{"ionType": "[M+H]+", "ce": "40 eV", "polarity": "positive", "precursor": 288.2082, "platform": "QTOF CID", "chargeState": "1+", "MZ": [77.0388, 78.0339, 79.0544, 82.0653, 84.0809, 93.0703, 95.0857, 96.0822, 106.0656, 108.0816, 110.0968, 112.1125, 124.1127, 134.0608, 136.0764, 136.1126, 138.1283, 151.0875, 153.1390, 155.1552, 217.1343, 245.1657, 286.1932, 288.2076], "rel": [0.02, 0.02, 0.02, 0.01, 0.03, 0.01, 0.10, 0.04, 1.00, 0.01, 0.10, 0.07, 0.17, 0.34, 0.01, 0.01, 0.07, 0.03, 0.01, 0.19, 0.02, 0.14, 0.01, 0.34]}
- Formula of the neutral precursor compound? C17H25N3O
- Best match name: 1-(6-methyl-decahydro-1,6-naphthyridin-1-yl)-3-(pyridin-4-yl)propan-1-one
- Deduced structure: CN1CCC2C(CCCN2C(=O)CCc2ccncc2)C1
